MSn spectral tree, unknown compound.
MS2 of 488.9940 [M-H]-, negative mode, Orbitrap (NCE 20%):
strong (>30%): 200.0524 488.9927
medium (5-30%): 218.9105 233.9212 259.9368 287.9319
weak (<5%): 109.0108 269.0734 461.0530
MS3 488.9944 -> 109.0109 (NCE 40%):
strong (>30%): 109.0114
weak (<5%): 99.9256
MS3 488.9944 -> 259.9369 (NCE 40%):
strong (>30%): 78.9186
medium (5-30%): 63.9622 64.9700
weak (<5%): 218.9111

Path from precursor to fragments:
C21H18BrN2O3S2- -(C15H13BrN2O3S)-> C6H5S-
Formula	C21H19BrN2O3S2
Smiles	CC(NS(=O)(=O)c1ccc(Br)cc1)C(=O)Nc1ccccc1Sc1ccccc1
Name	2-{[(4-bromophenyl)sulfonyl]amino}-N-[2-(phenylsulfanyl)phenyl]propanamide
